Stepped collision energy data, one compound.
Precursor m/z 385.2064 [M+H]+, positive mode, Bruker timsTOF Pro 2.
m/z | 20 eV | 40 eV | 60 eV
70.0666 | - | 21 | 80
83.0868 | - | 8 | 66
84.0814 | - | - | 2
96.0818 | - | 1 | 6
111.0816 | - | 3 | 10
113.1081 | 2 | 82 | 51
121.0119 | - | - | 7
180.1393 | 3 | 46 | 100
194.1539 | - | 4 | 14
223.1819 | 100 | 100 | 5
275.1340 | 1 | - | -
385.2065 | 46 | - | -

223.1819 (C13H23N2O+) dominates at low energy and 180.1393 (C11H18NO+) at high energy.
Annotate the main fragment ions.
223.1819 C13H23N2O+; 194.1539 C12H20NO+; 180.1393 C11H18NO+; 113.1081 C6H13N2+; 83.0868 C6H11+; 70.0666 C4H8N+
Top-ranked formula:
C21H28N4OS
Candidate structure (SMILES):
O=C(CC1CCCC1)NC1CCN(Cc2nnc(-c3ccccc3)s2)CC1
